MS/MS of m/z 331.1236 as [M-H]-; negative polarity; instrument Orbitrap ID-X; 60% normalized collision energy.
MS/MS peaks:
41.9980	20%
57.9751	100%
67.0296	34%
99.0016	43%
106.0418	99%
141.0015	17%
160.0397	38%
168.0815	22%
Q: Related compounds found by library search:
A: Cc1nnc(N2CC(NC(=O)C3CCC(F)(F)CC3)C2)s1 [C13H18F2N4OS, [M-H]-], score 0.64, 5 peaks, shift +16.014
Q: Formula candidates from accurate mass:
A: C16H20N4O2S (+0.5 ppm), C9H20N10S2 (-1.5 ppm), C10H26Cl2N6S (-2.4 ppm), C10H23Cl2FN6O (+4.3 ppm); 32 CHNOPSFCl formulas within 5 ppm
Q: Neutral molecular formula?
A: C16H20N4O2S
Q: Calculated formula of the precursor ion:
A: C16H19N4O2S-
Q: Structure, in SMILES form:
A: CC(C)Oc1ccc(C(=O)NC2CN(c3nnc(C)s3)C2)cc1
